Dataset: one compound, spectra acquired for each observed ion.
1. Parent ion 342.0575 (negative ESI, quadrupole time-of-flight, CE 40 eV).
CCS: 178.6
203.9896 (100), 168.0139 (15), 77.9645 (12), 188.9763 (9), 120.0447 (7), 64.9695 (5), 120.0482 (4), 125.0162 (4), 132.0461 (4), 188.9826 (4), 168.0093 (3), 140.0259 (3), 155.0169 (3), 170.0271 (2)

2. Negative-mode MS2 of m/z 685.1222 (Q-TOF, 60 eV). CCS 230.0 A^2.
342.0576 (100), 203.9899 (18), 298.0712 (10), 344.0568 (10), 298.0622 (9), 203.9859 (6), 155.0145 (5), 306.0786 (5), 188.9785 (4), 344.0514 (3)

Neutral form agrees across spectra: 343.0648 from 342.0575 as [M-H]-; 343.0647 from 685.1222 as [2M-H]-.
So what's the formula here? C15H18ClNO4S
For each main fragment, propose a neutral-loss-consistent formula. from the [M-H]- precursor, 203.9896 C7H7ClNO2S-; 168.0139 C7H6NO2S-; 120.0447 C7H6NO-; 77.9645 NO2S-; 64.9695 HO2S-
Annotated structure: N1(S(=O)(=O)c2c(C)cccc2Cl)CCC2(CC1)CC2C(=O)O
Name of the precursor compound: 6-(2-chloro-6-methylbenzenesulfonyl)-6-azaspiro[2.5]octane-1-carboxylic acid
